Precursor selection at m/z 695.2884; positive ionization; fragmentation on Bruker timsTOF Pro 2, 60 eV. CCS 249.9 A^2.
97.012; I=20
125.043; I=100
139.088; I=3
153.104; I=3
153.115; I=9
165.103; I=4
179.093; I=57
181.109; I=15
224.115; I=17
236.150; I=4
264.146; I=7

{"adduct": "[2M+H]+", "formula": "C16H21N5O2S", "smiles": "CCC(NC(=O)N1CCN(c2cnn(C)c2)C(=O)C1)c1cccs1"}
